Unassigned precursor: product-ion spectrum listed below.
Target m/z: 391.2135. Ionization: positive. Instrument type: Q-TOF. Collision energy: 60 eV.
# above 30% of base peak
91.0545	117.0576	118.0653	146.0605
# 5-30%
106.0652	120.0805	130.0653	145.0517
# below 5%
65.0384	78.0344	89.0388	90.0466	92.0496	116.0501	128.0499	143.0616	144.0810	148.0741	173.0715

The [M+H]+ assignment implies a neutral mass of 391.2135 - 1.0073 = 390.2062 Da.
Formula: C23H26N4O2, +1.7 ppm, RDBE 13 (one of 77 candidates at 10 ppm).
How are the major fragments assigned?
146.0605 C9H8NO+, loss of C14H19N3O
120.0805 C8H10N+, loss of C15H17N3O2
118.0653 C8H8N+, loss of C15H19N3O2
117.0576 C8H7N+, loss of C15H20N3O2
106.0652 C7H8N+, loss of C16H19N3O2
Candidate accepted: CC1CN(C(=O)c2cccnc2C2CC2)CCN1C(=O)c1cccnc1C1CC1, C23H26N4O2.
